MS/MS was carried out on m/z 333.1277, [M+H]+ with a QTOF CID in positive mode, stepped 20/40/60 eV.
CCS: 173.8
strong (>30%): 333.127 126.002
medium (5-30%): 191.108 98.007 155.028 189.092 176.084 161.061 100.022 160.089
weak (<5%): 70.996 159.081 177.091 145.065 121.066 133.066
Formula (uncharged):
C17H20N2O3S
Annotation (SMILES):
COc1cc(CC2CN(C(=O)c3scnc3C)C2)cc(OC)c1
What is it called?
5-{3-[(3,5-dimethoxyphenyl)methyl]azetidine-1-carbonyl}-4-methyl-1,3-thiazole
